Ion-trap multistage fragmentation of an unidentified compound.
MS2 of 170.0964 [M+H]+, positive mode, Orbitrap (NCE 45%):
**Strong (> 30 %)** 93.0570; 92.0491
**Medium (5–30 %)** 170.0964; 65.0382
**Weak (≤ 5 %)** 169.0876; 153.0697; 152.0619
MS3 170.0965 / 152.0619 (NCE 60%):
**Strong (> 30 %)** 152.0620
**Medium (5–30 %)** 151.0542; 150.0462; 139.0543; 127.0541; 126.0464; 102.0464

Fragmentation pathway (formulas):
C12H12N+, minus H4N gives C12H8+
{"formula": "C12H11N", "class": "Benzene and substituted derivatives", "name": "Diphenylamine", "smiles": "c1cccc(Nc2ccccc2)c1"}
